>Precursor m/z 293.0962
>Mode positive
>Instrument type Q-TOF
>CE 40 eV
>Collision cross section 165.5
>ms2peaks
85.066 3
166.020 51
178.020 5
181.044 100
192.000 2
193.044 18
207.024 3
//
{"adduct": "[M+H]+", "precursor_ion": "C14H17N2O3S+", "formula": "C14H16N2O3S", "smiles": "COc1cccc2sc(NC(=O)C3CCCOC3)nc12"}
